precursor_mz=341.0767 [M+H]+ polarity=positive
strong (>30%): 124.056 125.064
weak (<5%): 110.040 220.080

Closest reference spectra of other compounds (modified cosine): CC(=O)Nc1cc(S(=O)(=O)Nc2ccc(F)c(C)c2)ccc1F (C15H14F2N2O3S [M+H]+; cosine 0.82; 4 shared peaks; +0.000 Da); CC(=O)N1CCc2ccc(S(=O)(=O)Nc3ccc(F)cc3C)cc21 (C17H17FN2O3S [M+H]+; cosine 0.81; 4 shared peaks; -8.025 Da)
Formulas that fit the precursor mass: C15H14F2N2O3S (+0.3 ppm), C13H14ClFN6S (+6.2 ppm), C15H9FN6O3 (-7.6 ppm), C12H18FO8P (-8.6 ppm); 113 CHNOPSFCl formulas within 10 ppm
What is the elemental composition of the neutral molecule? C15H14F2N2O3S
Formula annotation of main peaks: 124.056 C7H7FN+
In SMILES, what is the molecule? CC(=O)Nc1cc(S(=O)(=O)Nc2ccc(C)c(F)c2)ccc1F
Name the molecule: N-{2-fluoro-5-[(3-fluoro-4-methylphenyl)sulfamoyl]phenyl}acetamide
MS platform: Bruker timsTOF Pro 2
Energy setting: 40 eV
Collision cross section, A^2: 180.3
